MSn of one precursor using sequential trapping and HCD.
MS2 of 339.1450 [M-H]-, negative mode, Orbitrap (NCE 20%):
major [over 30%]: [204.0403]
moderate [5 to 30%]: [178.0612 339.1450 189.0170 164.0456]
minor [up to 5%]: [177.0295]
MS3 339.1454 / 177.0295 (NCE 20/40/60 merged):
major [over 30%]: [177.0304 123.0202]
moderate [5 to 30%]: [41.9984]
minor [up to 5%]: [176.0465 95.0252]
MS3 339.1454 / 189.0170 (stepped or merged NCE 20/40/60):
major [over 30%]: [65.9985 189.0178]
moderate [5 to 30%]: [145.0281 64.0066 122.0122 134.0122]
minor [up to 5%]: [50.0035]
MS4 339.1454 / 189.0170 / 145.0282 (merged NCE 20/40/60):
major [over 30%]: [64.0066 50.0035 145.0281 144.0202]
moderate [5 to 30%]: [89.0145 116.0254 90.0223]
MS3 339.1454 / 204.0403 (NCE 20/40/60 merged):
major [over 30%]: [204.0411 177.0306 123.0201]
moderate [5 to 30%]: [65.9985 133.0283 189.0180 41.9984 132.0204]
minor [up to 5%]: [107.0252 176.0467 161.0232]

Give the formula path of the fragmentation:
C18H19N4O3-, minus C10H14N2 gives C8H5N2O3-
C18H19N4O3-, minus C10H16N gives C8H3N3O3-, minus CO2 gives C7H3N3O-
C18H19N4O3-, minus C9H13N gives C9H6N3O3-
Formula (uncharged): C18H20N4O3
Which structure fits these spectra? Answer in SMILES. Cc1cc(C)c(NC(=O)Cn2c(C)nc3onc(C)c3c2=O)c(C)c1
What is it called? 2-{3,6-DIMETHYL-4-OXO-4H,5H-[1,2]OXAZOLO[5,4-D]PYRIMIDIN-5-YL}-N-(2,4,6-TRIMETHYLPHENYL)ACETAMIDE
